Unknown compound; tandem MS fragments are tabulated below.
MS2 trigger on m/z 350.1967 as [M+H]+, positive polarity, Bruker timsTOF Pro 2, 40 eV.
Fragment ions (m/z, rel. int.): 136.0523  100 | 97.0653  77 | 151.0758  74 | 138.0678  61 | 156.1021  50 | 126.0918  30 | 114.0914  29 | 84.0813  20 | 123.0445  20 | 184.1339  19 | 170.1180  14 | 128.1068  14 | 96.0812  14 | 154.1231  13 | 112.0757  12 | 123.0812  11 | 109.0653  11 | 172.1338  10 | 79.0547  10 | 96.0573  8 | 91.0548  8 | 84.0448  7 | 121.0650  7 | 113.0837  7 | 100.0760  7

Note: [M+H]+ assumed; M = 350.1967 - 1.0073 = 349.1894 Da.
Taking C19H27NO5 from the 30 candidates at 10 ppm (+1.4 ppm error, RDBE 7).
Subformula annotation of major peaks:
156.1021 C8H14NO2+, loss of C11H14O3
151.0758 C9H11O2+, loss of C10H17NO3
138.0678 C8H10O2+, loss of C11H18NO3
136.0523 C8H8O2+, loss of C11H20NO3
126.0918 C7H12NO+, loss of C12H16O4
123.0445 C7H7O2+, loss of C12H21NO3
114.0914 C6H12NO+, loss of C13H16O4
97.0653 C6H9O+, loss of C13H19NO4
84.0813 C5H10N+, loss of C14H18O5
Top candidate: 2-(2-methoxy-4-methylphenoxy)-1-{2-methyl-1,9-dioxa-4-azaspiro[5.5]undecan-4-yl}ethan-1-one, C19H27NO5, SMILES c1(OC)cc(C)ccc1OCC(=O)N1CC(C)OC2(CCOCC2)C1
